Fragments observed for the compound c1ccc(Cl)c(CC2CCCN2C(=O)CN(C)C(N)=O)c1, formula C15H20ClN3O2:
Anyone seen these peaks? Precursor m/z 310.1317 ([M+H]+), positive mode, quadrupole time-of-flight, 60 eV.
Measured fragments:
{70.067, 3},{89.038, 4},{99.054, 5},{115.056, 6},{116.063, 8},{125.016, 100},{129.070, 22},{143.087, 7},{145.099, 3},{151.029, 4},
{153.035, 2},{196.087, 4}
CCS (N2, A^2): 165.9
